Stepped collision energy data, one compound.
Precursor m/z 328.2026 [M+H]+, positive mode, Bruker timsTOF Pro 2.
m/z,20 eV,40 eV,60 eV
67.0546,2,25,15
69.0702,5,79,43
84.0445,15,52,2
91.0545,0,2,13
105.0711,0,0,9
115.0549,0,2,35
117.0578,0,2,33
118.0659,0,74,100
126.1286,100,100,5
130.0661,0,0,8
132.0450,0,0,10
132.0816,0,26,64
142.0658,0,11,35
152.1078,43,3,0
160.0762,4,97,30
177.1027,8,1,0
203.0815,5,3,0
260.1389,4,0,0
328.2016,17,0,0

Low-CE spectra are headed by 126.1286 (C8H16N+); high-CE spectra are headed by 118.0659 (C8H8N+).
Q: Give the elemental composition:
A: C19H25N3O2
Q: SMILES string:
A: O=C1CC(CNC(=O)N(C2CCCC2)C2CC2)c2ccccc2N1
Q: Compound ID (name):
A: 3-cyclopentyl-3-cyclopropyl-1-[(2-oxo-1,2,3,4-tetrahydroquinolin-4-yl)methyl]urea
